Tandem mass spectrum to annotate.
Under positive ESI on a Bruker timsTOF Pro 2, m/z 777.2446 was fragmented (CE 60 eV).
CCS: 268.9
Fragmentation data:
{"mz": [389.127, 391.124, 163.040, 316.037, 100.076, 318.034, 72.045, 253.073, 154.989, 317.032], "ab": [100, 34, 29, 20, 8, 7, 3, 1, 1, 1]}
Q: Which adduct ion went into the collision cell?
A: [2M+H]+
Q: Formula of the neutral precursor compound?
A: C20H21ClN2O4
Q: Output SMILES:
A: CCN(CC)C(=O)c1ccc(NC(=O)c2cccc3c2OCCO3)cc1Cl
